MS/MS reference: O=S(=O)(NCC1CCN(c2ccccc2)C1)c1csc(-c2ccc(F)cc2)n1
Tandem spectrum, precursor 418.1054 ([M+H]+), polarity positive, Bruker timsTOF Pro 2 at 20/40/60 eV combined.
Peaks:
Dominant [30-100%] at m/z 158.097 159.105 418.108.
Intermediate [5-30%] at m/z 104.051 106.066 144.081 146.097 239.086.
Minor [0-5%] at m/z 105.058 130.066 132.081 139.002 143.074 178.013.
CCS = 197.4
